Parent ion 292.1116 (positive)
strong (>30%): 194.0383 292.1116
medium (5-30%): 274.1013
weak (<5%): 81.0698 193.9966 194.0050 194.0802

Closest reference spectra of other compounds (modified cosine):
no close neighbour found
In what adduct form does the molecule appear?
[M+H]+
Possible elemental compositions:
C14H17N3O2S (+0.6 ppm), C9H18ClN7S (+3.5 ppm), C9H12F3N7O (-4.2 ppm), C11H15F2N3O4 (+4.3 ppm), C8H20Cl2FN5O (+4.9 ppm); 17 CHNOPSFCl formulas within 5 ppm
Q: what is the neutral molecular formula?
C14H17N3O2S
Assigned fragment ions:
274.1013 C14H16N3OS+; 194.0383 C8H8N3OS+
What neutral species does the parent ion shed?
H2O (water) to 274.1013
Molecular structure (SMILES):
n1c(SC)ncc2ccc(=O)n(C3CCCC3(C)O)c12
Instrument:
Orbitrap ID-X
Which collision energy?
NCE 20%
